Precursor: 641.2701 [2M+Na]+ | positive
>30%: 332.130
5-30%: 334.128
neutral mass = 309.1399
formula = C16H23NO3S
instrument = Bruker timsTOF Pro 2
collision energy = 20/40/60 eV combined
ccs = 237.7
